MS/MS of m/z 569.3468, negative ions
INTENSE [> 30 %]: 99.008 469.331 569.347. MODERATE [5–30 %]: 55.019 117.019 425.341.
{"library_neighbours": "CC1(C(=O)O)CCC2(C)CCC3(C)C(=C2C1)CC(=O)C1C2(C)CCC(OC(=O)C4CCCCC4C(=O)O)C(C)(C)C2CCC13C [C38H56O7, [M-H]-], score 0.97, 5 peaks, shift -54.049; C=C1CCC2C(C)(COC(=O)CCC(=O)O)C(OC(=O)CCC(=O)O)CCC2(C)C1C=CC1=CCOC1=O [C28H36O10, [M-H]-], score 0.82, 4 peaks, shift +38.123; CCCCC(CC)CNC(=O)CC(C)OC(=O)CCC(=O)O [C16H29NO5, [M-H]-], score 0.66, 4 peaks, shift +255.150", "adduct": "[M-H]-", "formula": "C34H50O7", "fragments": "469.331 C30H45O4-; 425.341 C29H45O2-; 117.019 C4H5O4-; 99.008 C4H3O3-; 55.019 C3H3O-", "class": "Prenol lipids / Triterpenoids", "smiles": "C12(C)CCC3C(C)(C)C(OC(=O)CCC(=O)O)CCC3(C)C1C(=O)C=C1C3CC(C)(C(=O)O)CCC3(C)CCC12C", "name": "carbenoxolone", "instrument": "Orbitrap ID-X, MSn scans merged into one pseudo-MS2", "collision_energy": "merged NCE 20/40/45/60"}
